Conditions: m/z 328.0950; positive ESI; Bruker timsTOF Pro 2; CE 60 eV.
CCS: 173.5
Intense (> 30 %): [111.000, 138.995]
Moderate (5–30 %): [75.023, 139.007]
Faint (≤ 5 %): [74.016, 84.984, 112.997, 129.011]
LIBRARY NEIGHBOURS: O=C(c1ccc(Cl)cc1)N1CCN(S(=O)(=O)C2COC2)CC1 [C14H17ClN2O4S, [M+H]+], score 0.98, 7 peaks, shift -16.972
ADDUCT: [M+H]+
NEUTRAL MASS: 327.0874
CANDIDATE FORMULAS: C15H18ClNO5 (+1.1 ppm), C12H23FNO2PS2 (-4.5 ppm), C10H18ClF4NO4 (+5.1 ppm), C9H18F4NO5P (+5.7 ppm); 69 CHNOPSFCl formulas within 10 ppm
FORMULA: C15H18ClNO5
GROUPS: ester, amide, benzene ring, aryl chloride
SMILES: CCOC(=O)C(C)(NC(=O)c1ccc(Cl)cc1)C(=O)OCC
